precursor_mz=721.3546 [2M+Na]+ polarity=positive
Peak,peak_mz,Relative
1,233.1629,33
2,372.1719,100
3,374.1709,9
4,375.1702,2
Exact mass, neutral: 349.1824
Suggest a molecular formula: C18H27N3O2S
Peak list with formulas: 372.1719 C18H27N3NaO2S+, 233.1629 C12H22N2NaO+
Predicted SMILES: CC1CCN(C(=O)C2CCN(C(=O)NCc3ccsc3)CC2)CC1
Instrument: Bruker timsTOF Pro 2
Collision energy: 60 eV
CCS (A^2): 258.7
